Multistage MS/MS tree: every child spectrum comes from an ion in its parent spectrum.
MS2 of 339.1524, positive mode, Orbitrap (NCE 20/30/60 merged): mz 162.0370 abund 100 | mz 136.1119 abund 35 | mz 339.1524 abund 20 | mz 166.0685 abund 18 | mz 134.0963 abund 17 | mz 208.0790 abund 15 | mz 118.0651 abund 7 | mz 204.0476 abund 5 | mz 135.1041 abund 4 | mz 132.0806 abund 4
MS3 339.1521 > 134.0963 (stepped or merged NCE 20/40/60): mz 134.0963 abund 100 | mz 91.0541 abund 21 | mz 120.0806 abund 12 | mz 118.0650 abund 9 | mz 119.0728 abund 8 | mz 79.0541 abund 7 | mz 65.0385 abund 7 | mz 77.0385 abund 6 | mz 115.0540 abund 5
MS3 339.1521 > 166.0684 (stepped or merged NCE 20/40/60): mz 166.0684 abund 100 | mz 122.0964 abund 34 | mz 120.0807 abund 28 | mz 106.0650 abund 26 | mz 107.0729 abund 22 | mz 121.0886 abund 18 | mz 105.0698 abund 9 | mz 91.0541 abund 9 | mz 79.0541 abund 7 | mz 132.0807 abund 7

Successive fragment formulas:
C20H23N2OS+ -(C11H11NOS)-> C9H12N+
C20H23N2OS+ -(C11H11NO)-> C9H12NS+
{"adduct": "[M+H]+", "formula": "C20H22N2OS", "smiles": "Cc1cc(C)c(NC(=O)CSc2cn(C)c3ccccc23)c(C)c1", "name": "N-mesityl-2-((1-methyl-1H-indol-3-yl)thio)acetamide"}
